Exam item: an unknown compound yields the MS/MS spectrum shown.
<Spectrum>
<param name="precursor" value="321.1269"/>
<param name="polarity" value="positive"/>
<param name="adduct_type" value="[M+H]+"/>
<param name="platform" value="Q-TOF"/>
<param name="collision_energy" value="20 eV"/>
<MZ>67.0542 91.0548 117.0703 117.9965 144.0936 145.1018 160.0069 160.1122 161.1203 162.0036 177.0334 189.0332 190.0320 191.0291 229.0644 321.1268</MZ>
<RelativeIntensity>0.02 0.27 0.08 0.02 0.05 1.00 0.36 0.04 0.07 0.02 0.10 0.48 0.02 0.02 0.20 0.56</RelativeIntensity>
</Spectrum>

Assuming [M+H]+, what neutral mass results? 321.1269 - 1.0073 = 320.1196 Da.
10 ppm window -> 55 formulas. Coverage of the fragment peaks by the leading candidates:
C16H20N2O3S +0.5 ppm, 100%
C13H21FN2O4S -3.1 ppm, 99%
C11H21ClN6OS +3.2 ppm, 98%
C13H18F2N2O5 +3.9 ppm, 99%
Fragment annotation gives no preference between C16H20N2O3S and C13H18F2N2O5; C16H20N2O3S is the formula (+0.5 ppm, RDBE 8).
The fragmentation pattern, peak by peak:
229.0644 C9H13N2O3S+, loss of toluene (C7H8)
189.0332 C6H9N2O3S+, loss of C10H12
160.0069 C5H6NO3S+, loss of C11H15N
145.1018 C11H13+, loss of C5H8N2O3S
91.0548 C7H7+, loss of C9H14N2O3S; benzyl/tropylium
With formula C16H20N2O3S, the structure that explains the spectrum is Cc1noc(C)c1S(=O)(=O)N1CCCC1Cc1ccccc1.
